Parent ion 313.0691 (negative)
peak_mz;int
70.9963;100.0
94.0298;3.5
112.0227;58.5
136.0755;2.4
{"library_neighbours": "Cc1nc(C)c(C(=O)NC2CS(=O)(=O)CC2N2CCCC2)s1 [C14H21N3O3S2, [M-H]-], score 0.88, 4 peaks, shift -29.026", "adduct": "[M-H]-", "formula": "C13H18N2O3S2", "fragments": "112.0227 C5H6NS-, 70.9963 C3H3S-", "smiles": "Cc1nc(C)c(C(=O)NC2CC3CCC(C2)S3(=O)=O)s1", "instrument": "Bruker timsTOF Pro 2", "collision_energy": "40 eV", "ccs": "176.6"}
